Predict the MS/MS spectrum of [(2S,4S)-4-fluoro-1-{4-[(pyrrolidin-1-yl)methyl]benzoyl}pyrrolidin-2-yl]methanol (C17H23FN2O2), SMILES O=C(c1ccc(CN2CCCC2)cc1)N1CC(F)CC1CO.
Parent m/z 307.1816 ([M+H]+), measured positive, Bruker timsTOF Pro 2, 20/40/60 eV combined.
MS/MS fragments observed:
90.0464, 24 <C7H6+>
105.0700, 32
155.0722, 20 <C11H9N+>
172.1105, 27 <C12H14N+>
190.1046, 28 <C12H13FN+>
236.1047, 100
236.1095, 40 <C13H15FNO2+>
307.1822, 66 <C17H24FN2O2+>
